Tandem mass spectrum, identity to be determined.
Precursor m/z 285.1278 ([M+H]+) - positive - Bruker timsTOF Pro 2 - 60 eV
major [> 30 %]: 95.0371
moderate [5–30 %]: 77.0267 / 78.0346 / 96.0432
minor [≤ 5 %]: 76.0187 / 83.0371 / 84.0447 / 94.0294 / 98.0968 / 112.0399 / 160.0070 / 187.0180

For [M+H]+ the neutral molecule weighs 285.1278 - 1.0073 = 284.1205.
Accurate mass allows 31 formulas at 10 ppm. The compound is C13H20N2O3S (+3.7 ppm, 5 rings plus double bonds).
Can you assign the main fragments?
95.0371 C5H5NO+, loss of C8H16NO2S
78.0346 C5H4N+, loss of C8H17NO3S
77.0267 C5H3N+, loss of C8H18NO3S
76.0187 C5H2N+, loss of C8H19NO3S
Substructure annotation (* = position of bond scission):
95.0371 *Oc1ccc(*)cn1
78.0346 *c1ccc(*)nc1
77.0267 *c1ccc(*)nc1
76.0187 *c1ccc(*)nc1
Note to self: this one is C=C(C)CN(CC)S(=O)(=O)c1ccc(OCC)nc1, C13H20N2O3S.
